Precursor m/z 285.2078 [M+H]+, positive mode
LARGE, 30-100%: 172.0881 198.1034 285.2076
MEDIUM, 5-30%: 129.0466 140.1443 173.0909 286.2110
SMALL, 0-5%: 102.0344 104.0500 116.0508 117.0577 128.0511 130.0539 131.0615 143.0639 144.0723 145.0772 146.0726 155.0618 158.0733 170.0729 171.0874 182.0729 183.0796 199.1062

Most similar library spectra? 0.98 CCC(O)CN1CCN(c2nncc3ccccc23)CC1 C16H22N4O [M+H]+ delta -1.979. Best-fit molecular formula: C17H24N4. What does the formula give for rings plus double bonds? 8. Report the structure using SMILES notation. CCC(C)CN1CCN(c2nncc3ccccc23)CC1. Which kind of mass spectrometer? Bruker timsTOF Pro 2. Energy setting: 20/40/60 eV combined. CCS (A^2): 167.2.
